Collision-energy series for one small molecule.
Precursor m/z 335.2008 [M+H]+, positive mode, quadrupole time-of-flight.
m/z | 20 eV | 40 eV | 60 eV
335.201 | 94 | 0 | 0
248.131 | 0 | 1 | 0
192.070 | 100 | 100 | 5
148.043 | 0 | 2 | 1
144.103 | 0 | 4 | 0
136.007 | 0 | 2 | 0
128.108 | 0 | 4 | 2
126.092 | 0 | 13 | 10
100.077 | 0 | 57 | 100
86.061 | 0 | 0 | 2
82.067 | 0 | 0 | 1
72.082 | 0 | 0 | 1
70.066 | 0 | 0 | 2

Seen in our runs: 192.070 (C7H14NO3S+) tops the low-energy scan, 100.077 (C5H10NO+) tops the high-energy scan.
FRAGMENTS: 192.070 C7H14NO3S+; 126.092 C7H12NO+; 100.077 C5H10NO+
FORMULA: C15H30N2O4S
SMILES: C(C)(C)(C)C1CN(S(=O)(=O)CCCN2CCOCC2)CCO1
NAME: 2-tert-butyl-4-[3-(morpholin-4-yl)propanesulfonyl]morpholine
